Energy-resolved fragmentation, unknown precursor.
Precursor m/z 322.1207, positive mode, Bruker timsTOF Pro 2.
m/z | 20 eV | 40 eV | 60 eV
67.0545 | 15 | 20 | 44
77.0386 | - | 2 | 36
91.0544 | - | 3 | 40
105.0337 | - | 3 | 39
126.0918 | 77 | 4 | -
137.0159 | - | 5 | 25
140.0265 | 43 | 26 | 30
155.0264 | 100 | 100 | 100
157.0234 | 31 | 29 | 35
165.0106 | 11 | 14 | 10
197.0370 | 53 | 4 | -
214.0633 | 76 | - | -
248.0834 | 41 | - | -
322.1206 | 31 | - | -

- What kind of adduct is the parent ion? [M+H]+
- Key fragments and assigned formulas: 248.0834 C14H15ClNO+, 214.0633 C10H13ClNO2+, 197.0370 C10H10ClO2+, 165.0106 C9H6ClO+, 155.0264 C8H8ClO+, 140.0265 C7H7ClN+, 137.0159 C8H6Cl+, 126.0918 C7H12NO+
- Determine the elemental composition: C17H20ClNO3
- Which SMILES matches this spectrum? COC(=O)CC(NC(=O)CC1C=CCC1)c1ccccc1Cl
